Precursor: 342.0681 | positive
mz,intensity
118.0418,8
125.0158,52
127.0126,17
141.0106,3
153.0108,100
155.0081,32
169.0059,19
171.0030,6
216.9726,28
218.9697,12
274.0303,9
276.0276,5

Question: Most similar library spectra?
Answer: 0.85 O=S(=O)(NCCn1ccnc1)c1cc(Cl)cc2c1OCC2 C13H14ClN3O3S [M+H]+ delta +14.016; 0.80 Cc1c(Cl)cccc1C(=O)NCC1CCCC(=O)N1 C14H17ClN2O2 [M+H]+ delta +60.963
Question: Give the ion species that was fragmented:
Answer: [M+H]+
Question: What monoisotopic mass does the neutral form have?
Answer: 341.0601
Question: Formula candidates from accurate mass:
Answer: C14H16ClN3O3S (+2.2 ppm), C9H16FN5O4S2 (-5.7 ppm), C16H14ClF2NO3 (-6.5 ppm), C17H9F6N (-9.1 ppm), C10H12FN9S2 (-9.6 ppm); 107 CHNOPSFCl formulas within 10 ppm
Question: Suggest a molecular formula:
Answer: C14H16ClN3O3S
Question: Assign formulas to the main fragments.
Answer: 274.0303 C11H13ClNO3S+; 216.9726 C8H6ClO3S+; 169.0059 C6H5N2O2S+; 153.0108 C8H6ClO+; 141.0106 C7H6ClO+; 125.0158 C7H6Cl+
Question: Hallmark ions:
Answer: 125.0158 = chlorobenzyl
Question: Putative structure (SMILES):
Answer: CN(CCn1cccn1)S(=O)(=O)c1cc(Cl)cc2c1OCC2
Question: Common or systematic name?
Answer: 5-chloro-N-methyl-N-[2-(1H-pyrazol-1-yl)ethyl]-2,3-dihydro-1-benzofuran-7-sulfonamide
Question: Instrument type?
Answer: Bruker timsTOF Pro 2
Question: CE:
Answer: 40 eV
Question: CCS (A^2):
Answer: 173.3
